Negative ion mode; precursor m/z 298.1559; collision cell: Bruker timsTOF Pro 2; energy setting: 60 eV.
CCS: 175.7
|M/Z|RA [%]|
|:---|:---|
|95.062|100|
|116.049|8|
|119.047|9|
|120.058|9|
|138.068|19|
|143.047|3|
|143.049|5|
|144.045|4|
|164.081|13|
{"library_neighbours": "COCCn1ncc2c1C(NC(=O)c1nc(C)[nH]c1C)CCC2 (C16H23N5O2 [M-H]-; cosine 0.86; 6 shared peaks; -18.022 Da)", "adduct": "[M-H]-", "formula": "C17H21N3O2", "precursor_ion": "C17H20N3O2-", "smiles": "Cc1[nH]nc(C(=O)N2CCC(CO)(c3ccccc3)C2)c1C", "name": "[1-(4,5-dimethyl-1H-pyrazole-3-carbonyl)-3-phenylpyrrolidin-3-yl]methanol"}
